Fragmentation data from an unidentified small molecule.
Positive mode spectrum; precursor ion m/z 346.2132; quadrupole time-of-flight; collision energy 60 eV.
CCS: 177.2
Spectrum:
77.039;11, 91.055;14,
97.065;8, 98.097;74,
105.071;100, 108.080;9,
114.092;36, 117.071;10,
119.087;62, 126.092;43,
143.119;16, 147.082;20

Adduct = [M+H]+
Formula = C19H27N3O3
Smiles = Cc1ccc(CCC(=O)NCC(=O)N2CC(C(N)=O)CCC2C)cc1
